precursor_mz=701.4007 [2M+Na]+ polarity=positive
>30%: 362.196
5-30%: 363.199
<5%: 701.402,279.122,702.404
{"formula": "C19H25N5O", "precursor_ion": "C38H50N10NaO2+", "fragments": "362.196 C19H25N5NaO+", "rdbe": "10", "smiles": "Cc1ccc2c(c1)CCCN2C(=O)c1nnn(C2CCNCC2)c1C", "instrument": "Bruker timsTOF Pro 2", "collision_energy": "20/40/60 eV combined", "ccs": "277.4"}
